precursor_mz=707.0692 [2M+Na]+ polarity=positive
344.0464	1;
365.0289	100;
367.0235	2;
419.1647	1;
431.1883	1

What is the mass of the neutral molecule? 342.0398
Formula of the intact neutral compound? C13H9F3N4O2S
Instrument: Bruker timsTOF Pro 2
CE: 20 eV
Collision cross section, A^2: 259.2
